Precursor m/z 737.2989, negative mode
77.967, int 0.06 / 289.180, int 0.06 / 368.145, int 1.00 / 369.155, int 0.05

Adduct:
[2M-H]-
Composition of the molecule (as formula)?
C17H24FN3O3S
Write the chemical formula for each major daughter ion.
368.145 C17H23FN3O3S-; 77.967 NO2S-
Tentative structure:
NS(=O)(=O)N1CCC(C(=O)NC2CCC(c3ccc(F)cc3)C2)CC1
Which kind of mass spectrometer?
Bruker timsTOF Pro 2
Collision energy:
40 eV
CCS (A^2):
266.5
